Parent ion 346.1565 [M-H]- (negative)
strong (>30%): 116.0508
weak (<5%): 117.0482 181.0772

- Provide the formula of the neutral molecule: C21H21N3O2
- Predicted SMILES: Cc1ccc(C(=O)NCC2CC(=O)N(C)C2c2ccccc2)cc1C#N
- Instrument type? Bruker timsTOF Pro 2
- Collision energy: 60 eV
- Collision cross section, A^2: 190.2
